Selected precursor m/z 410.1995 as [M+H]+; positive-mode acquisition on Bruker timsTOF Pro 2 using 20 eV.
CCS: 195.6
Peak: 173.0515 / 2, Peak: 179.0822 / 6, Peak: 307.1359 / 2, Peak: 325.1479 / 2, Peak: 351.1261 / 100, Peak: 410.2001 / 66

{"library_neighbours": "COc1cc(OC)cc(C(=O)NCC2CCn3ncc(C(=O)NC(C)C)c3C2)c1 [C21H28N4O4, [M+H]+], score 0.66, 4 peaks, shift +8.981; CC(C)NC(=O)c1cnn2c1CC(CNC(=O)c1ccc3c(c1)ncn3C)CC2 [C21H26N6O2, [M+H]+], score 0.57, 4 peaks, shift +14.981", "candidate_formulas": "C22H24FN5O2 (+2.0 ppm), C19H28ClF4N3 (+3.5 ppm), C16H26F3N5O4 (-3.6 ppm), C13H27F4N5O5 (-6.4 ppm), C14H25F2N7O5 (+9.0 ppm); 90 CHNOPSFCl formulas within 10 ppm", "formula": "C22H24FN5O2", "smiles": "CC(C)NC(=O)c1cnn2c1CC(CNC(=O)c1cc(F)cc3cccnc13)CC2", "name": "6-fluoro-N-({3-[(propan-2-yl)carbamoyl]-4H,5H,6H,7H-pyrazolo[1,5-a]pyridin-5-yl}methyl)quinoline-8-carboxamide"}
